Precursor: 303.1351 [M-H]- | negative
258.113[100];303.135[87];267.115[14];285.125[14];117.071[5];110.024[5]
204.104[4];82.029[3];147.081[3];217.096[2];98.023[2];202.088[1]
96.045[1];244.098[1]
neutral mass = 304.1423
candidate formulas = C16H20N2O4 (+0.2 ppm), C13H24ClF3O2 (+2.2 ppm), C17H16N6 (-4.2 ppm), C12H16N8O2 (+9.1 ppm); 30 CHNOPSFCl formulas within 10 ppm
formula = C16H20N2O4
fragments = 285.125 C16H17N2O3-, 267.115 C16H15N2O2-, 258.113 C15H16NO3-, 117.071 C9H9-, 110.024 C5H4NO2-
neutral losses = H2O (water) to 285.125, H4O2 (two waters) to 267.115, CH3NO (formamide (or NH3 + CO)) to 258.113
smiles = N1(C(=O)C2(c3cccc(OC)c3)CC2)CCC(O)(C(N)=O)C1
instrument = Bruker timsTOF Pro 2
collision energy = stepped 20/40/60 eV
ccs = 171.2
